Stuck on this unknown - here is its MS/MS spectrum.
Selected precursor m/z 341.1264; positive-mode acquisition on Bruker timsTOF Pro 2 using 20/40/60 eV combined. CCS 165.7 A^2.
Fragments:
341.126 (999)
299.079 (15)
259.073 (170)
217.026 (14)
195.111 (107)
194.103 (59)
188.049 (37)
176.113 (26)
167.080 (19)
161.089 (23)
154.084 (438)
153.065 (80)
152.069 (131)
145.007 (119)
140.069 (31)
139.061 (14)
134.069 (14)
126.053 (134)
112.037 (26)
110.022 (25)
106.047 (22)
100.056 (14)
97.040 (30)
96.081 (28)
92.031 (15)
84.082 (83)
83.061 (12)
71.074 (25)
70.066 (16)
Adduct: [M+H]+
Fragments: 259.073 C8H14F3N2O2S+; 195.111 C8H14F3N2+; 188.049 C6H10N3O2S+; 154.084 C6H11F3N+; 152.069 C6H9F3N+; 145.007 C4H5N2O2S+; 126.053 C4H7F3N+; 84.082 C5H10N+
Formula: C12H19F3N4O2S
Rdbe: 4
Groups: tertiary amine; sulfonamide; pyrazole; trifluoromethyl
Smiles: CC1CN(CC(F)(F)F)CCN(S(=O)(=O)c2ccnn2C)C1
